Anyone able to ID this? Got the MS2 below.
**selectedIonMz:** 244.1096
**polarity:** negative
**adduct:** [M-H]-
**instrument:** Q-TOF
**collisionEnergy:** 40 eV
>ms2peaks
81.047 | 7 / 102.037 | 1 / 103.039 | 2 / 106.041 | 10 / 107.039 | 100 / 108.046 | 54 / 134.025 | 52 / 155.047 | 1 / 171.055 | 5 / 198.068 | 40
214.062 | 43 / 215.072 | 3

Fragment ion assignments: 214.062 C11H8N3O2-; 198.068 C11H8N3O-; 134.025 C7H4NO2-; 108.046 C6H6NO-; 107.039 C6H5NO-
Assigned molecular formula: C13H15N3O2
Enter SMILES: CCOc1ccccc1NC(=O)c1cc(C)n[nH]1
